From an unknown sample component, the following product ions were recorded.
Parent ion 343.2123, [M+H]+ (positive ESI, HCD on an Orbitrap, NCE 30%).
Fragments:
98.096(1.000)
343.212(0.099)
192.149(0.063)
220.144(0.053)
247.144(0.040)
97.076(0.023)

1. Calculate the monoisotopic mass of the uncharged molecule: 342.2056
2. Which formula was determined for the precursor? C19H27N4O2+
3. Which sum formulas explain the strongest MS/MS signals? 247.144 C14H19N2O2+; 220.144 C12H18N3O+; 192.149 C11H18N3+; 98.096 C6H12N+
4. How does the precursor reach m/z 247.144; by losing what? C5H8N2
5. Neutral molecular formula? C19H26N4O2
6. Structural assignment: C1CC(Cn2ccnc2CC)CCN1C(=O)Nc1ccccc1OC
